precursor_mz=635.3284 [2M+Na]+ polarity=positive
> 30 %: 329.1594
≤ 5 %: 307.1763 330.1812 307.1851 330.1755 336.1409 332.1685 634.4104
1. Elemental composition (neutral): C15H22N4O3
2. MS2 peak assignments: 329.1594 C15H22N4NaO3+
3. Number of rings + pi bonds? 7
4. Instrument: Bruker timsTOF Pro 2
5. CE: 20 eV
6. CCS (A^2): 243.0
